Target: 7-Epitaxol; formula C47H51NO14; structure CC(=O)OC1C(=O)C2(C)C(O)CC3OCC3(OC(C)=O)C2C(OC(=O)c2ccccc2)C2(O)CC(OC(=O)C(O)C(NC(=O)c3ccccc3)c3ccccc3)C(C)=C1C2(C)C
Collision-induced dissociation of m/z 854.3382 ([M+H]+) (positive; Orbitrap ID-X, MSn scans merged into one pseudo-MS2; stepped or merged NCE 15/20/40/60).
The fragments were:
327.1599   12
309.1492   14
286.1081   31 <C16H16NO4+>
268.0974   16 <C16H14NO3+>
240.1023   28 <C15H14NO2+>
122.0599   24 <C7H8NO+>
105.0697   14
105.0334   100 <C7H5O+>
95.0490   31 <C6H7O+>
91.0541   16 <C7H7+>
77.0385   13 <C6H5+>
51.0229   16
